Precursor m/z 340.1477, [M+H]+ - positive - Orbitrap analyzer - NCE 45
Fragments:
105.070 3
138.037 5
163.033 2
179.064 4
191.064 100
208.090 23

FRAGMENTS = 208.090 C10H14N3S+, 191.064 C10H11N2S+, 179.064 C9H11N2S+
FORMULA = C19H21N3OS
RDBE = 11
SMILES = Cn1cc(-c2cccs2)nc1CCNC(=O)CCc1ccccc1
